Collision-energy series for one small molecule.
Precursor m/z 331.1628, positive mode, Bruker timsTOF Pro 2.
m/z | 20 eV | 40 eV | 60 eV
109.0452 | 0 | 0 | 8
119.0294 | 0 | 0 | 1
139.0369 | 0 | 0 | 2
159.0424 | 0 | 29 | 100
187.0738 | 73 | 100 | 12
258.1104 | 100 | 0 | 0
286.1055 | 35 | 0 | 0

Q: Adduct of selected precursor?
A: [M+H]+
Q: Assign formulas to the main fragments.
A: 286.1055 C14H15F3NO2+; 258.1104 C13H15F3NO+; 187.0738 C10H10F3+
Q: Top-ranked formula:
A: C16H21F3N2O2
Q: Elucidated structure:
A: CC(NC(=O)C(C)(C)c1cccc(C(F)(F)F)c1)C(=O)N(C)C
